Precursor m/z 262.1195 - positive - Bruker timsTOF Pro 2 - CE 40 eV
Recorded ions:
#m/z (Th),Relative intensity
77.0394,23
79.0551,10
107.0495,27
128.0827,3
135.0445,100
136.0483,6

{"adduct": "[M+H]+", "neutral_mass": "261.1113", "precursor_ion": "C13H16N3O3+", "fragments": "135.0445 C8H7O2+, 107.0495 C7H7O+, 79.0551 C6H7+, 77.0394 C6H5+", "diagnostic_ions": "77.0394 = phenyl", "formula": "C13H15N3O3", "rdbe": "8", "groups": "amide; phenol; benzene ring", "name": "2-hydroxy-N,5-dimethyl-N-[(5-methyl-1,2,4-oxadiazol-3-yl)methyl]benzamide", "smiles": "Cc1ccc(O)c(C(=O)N(C)Cc2noc(C)n2)c1"}
